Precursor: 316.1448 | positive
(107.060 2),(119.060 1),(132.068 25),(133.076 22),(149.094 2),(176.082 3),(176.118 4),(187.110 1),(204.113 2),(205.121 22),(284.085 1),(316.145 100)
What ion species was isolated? [M+H]+
Which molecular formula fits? C17H18FN3O2
Q: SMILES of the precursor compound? CC(Oc1ccccc1F)C(=O)NC1CN(c2ccccn2)C1
MS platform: Orbitrap ID-X
Energy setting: NCE 20
